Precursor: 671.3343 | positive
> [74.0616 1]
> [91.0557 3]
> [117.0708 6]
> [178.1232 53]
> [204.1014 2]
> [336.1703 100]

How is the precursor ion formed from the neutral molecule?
[2M+H]+
Determine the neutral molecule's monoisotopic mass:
335.1634
Formula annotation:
C20H21N3O2
Which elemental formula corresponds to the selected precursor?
C40H43N6O4+
Telltale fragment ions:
91.0557 = benzyl/tropylium
Degrees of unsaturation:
12
Q: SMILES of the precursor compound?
N#Cc1cccc(CNC(=O)N2CCOC(Cc3ccccc3)C2)c1
MS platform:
Bruker timsTOF Pro 2
Which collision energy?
stepped 20/40/60 eV
Collision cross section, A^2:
239.8
